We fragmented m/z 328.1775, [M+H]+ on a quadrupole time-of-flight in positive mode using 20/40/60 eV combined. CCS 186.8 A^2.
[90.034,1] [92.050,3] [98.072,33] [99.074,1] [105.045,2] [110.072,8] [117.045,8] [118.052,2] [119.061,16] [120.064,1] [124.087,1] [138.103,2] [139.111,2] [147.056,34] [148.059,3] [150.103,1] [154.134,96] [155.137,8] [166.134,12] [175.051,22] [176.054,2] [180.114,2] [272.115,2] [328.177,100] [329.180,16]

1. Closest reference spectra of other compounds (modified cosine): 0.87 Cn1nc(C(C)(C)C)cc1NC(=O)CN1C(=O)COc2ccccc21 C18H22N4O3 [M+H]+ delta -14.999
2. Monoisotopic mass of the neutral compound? 327.1695
3. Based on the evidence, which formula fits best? C17H21N5O2
4. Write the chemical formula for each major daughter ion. 154.134 C8H16N3+, 147.056 C8H7N2O+, 98.072 C4H8N3+
5. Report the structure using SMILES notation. Cc1ccn(CC(=O)Nc2cc(C(C)(C)C)nn2C)c(=O)c1C#N
6. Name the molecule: N-(3-tert-butyl-1-methyl-1H-pyrazol-5-yl)-2-(3-cyano-4-methyl-2-oxo-1,2-dihydropyridin-1-yl)acetamide
